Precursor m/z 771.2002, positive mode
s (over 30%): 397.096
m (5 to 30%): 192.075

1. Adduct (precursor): [2M+Na]+
2. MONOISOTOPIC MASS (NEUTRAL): 374.1049
3. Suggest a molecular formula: C17H18N4O4S
4. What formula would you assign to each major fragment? 192.075 C7H11N3NaO2+
5. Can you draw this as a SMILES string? Cc1nnc(C2CN(S(=O)(=O)Cc3cccc4cccnc34)CCO2)o1
6. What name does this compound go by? 8-({[2-(5-methyl-1,3,4-oxadiazol-2-yl)morpholin-4-yl]sulfonyl}methyl)quinoline
7. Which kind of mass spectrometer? Bruker timsTOF Pro 2
8. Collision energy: 40 eV
9. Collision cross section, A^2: 262.2
